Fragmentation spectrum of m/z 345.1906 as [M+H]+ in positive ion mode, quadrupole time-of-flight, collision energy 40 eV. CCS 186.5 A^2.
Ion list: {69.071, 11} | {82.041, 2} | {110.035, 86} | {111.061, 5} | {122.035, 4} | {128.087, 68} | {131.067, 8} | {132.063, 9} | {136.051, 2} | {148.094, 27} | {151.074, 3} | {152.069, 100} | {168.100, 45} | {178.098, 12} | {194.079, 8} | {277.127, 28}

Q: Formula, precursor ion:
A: C16H24F3N4O+
Q: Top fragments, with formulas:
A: 152.069 C6H9F3N+, 128.087 C7H11FN+, 110.035 C4H4N3O+
Q: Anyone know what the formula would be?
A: C16H23F3N4O
Q: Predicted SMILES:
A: CC(C1CC1)n1cc(NC(=O)N2CCC(C(F)(F)F)C2(C)C)cn1
